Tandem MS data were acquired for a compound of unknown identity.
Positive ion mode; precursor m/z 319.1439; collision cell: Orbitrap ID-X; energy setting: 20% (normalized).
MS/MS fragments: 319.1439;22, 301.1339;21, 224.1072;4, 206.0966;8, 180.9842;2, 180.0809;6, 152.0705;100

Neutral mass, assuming [M+H]+: 319.1439 - 1.0073 = 318.1366 Da.
22 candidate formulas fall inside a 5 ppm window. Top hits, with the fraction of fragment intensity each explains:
C10H16F2N8O2 +0.6 ppm, 99%
C20H18N2O2 -0.6 ppm, 99%
C11H20FN6O2P -1.0 ppm, 99%
C12H22N4O4S +1.4 ppm, 88%
Parsimony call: C20H18N2O2 (-0.6 ppm, RDBE 13) beats C10H16F2N8O2, which covers the fragments equally but needs more heteroatom kinds.
Reading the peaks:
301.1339 C20H17N2O+, loss of water (H2O)
224.1072 C15H14NO+, loss of C5H5NO
206.0966 C15H12N+, loss of C5H7NO2
180.0809 C13H10N+, loss of C7H9NO2
152.0705 C8H10NO2+, loss of C12H9N
Cleavage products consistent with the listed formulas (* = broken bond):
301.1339 *C(COc1ccccn1)Cn1c2ccccc2c2ccccc21
224.1072 *CC(O)Cn1c2ccccc2c2ccccc21
206.0966 *CC(*)Cn1c2ccccc2c2ccccc21
180.0809 *Cn1c2ccccc2c2ccccc21
Conclusion: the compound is OC(COc1ccccn1)Cn1c2ccccc2c2ccccc21, formula C20H18N2O2.
